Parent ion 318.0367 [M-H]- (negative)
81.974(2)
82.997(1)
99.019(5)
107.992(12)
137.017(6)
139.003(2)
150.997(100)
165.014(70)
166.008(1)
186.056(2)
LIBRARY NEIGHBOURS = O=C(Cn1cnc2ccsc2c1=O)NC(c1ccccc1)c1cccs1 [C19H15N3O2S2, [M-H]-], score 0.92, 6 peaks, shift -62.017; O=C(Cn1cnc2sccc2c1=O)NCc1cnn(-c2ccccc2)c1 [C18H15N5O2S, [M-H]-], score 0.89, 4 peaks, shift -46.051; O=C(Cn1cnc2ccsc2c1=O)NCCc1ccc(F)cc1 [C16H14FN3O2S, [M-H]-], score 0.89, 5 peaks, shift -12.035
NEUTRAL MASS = 319.0449
FORMULA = C14H13N3O2S2
PRECURSOR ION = C14H12N3O2S2-
SMILES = O=C(Cn1cnc2ccsc2c1=O)NCCc1cccs1
INSTRUMENT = Bruker timsTOF Pro 2
COLLISION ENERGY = 40 eV
CCS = 175.0
